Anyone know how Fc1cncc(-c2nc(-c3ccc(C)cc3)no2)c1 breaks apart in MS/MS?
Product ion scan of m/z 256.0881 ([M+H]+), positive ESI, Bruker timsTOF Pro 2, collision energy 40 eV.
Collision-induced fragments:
dominant, >30%: 97.033. intermediate, 5-30%: 91.055 96.025 121.021 131.061 132.069. minor, <5%: 70.022 76.019 123.036 124.020 159.056 199.066 213.083 228.092.
Collision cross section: 164.5
